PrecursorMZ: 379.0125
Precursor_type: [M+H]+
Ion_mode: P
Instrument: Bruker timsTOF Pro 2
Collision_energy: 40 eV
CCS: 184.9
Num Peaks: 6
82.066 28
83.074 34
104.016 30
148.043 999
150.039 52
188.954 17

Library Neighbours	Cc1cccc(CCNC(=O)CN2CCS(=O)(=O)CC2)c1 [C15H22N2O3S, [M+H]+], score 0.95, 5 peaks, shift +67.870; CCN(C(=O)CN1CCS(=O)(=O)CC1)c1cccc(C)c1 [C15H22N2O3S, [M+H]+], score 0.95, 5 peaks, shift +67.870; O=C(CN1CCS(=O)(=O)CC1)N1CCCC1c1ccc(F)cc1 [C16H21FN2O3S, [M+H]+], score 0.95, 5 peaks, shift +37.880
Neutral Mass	378.0049
Formula	C13H16BrFN2O3S
Fragments	148.043 C5H10NO2S+, 83.074 C5H9N+
Smiles	O=C(CN1CCS(=O)(=O)CC1)NCc1cc(Br)ccc1F
